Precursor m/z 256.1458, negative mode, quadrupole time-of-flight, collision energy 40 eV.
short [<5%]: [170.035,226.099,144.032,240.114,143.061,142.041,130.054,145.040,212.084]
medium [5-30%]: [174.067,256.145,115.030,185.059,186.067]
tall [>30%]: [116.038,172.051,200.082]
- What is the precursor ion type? [M-H]-
- Monoisotopic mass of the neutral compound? 257.1528
- PRECURSOR_FORMULA: C15H18N3O-
- Product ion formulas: 226.099 C13H12N3O-, 200.082 C11H10N3O-, 186.067 C10H8N3O-, 185.059 C10H7N3O-, 174.067 C9H8N3O-, 172.051 C9H6N3O-, 116.038 C7H4N2-, 115.030 C7H3N2-
- Which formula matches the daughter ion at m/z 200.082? C11H10N3O-
- The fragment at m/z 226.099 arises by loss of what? C2H6
- Top-ranked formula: C15H19N3O
- Note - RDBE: 8
- Notes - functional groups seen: amide, benzene ring, imidazole
- Molecular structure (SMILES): CC(N(C)C(=O)c1ccc2[nH]cnc2c1)C1(C)CC1
